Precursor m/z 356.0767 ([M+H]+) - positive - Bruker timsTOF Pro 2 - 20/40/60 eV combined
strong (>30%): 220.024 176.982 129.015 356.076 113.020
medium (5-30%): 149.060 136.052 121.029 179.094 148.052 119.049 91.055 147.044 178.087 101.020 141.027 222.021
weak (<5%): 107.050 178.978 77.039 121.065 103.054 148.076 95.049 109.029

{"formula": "C16H15F2NO4S", "fragments": "220.024 C8H8F2NO2S+; 176.982 C6H3F2O2S+; 149.060 C9H9O2+; 136.052 C8H8O2+; 113.020 C6H3F2+", "smiles": "c1ccc2c(c1)OC(CN(C)S(=O)(=O)c1ccc(F)cc1F)CO2"}
